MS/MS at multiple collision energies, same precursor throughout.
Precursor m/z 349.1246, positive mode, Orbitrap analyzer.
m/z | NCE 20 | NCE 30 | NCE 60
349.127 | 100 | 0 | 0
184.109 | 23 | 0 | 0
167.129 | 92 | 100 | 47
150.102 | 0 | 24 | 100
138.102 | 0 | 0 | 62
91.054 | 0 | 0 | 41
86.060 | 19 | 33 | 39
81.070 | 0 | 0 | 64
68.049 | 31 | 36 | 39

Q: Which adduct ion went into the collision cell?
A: [M+Na]+
Q: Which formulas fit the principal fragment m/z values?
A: 91.054 C7H7+, 86.060 C4H8NO+, 68.049 C4H6N+
Q: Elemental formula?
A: C15H17F3N4O
Q: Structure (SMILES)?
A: CCC(=O)NCc1cn(C(C)c2ccc(C(F)(F)F)cc2)nn1
